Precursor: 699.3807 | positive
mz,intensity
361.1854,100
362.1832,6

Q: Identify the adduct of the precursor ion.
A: [2M+Na]+
Q: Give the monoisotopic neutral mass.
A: 338.1954
Q: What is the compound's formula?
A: C16H26N4O4
Q: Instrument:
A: Bruker timsTOF Pro 2
Q: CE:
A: 60 eV
Q: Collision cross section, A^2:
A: 268.0
